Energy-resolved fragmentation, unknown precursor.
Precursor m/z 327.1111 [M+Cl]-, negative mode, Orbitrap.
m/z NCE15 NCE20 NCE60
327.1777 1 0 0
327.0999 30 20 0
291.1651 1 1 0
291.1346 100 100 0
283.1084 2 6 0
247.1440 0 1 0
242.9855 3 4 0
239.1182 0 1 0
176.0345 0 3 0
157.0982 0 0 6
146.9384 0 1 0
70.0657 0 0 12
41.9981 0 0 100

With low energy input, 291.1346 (C15H19N2O4-) is the prominent product ion; with high energy input, 41.9981 (CNO-) is.
Formula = C15H20N2O4
Smiles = CC1CC(NC(=O)NCc2cccc(C(=O)O)c2)C(C)O1
